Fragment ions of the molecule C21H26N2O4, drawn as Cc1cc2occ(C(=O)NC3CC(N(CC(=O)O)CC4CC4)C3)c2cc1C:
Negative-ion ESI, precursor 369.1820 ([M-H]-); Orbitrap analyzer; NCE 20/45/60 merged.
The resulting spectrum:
41.9982 19
128.0714 52
145.0657 29
154.0873 4
155.1182 2
180.1024 4
188.0712 4
369.1818 100
